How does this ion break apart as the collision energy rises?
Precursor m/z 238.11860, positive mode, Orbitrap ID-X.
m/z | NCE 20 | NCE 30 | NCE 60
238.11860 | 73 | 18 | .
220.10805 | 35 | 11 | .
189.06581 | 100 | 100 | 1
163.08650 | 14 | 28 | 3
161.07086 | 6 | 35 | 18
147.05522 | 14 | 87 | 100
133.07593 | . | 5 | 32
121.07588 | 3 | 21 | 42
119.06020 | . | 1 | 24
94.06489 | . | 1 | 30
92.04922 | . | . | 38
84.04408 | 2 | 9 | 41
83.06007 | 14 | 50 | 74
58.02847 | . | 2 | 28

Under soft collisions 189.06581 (C10H9N2O2+) leads; under hard collisions 147.05522 (C8H7N2O+) leads.
Question: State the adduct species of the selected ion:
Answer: [M+H]+
Question: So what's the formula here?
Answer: C11H15N3O3
Question: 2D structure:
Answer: CN1C(=O)CCC(C(=O)O)C1c1ccnn1C
